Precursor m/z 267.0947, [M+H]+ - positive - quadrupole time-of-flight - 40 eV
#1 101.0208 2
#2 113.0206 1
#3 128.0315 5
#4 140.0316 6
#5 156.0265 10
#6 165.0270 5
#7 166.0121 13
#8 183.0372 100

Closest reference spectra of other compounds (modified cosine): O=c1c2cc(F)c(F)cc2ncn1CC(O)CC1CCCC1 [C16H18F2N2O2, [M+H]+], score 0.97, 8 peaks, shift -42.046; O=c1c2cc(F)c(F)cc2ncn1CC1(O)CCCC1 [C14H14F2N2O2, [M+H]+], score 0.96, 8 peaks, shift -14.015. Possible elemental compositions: C5H14ClF3N6O (+1.7 ppm), C13H12F2N2O2 (+2.8 ppm), C12H17ClF2O2 (-4.1 ppm), C8H13ClF2N6 (+6.0 ppm), C10H19ClN2O2S (+6.9 ppm); 25 CHNOPSFCl formulas within 10 ppm. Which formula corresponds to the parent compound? C13H12F2N2O2. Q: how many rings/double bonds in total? 8. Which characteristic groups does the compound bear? alcohol, benzene ring, pyrimidine, aryl fluoride. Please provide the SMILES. O=c1c2cc(F)c(F)cc2ncn1CC1(O)CCC1.
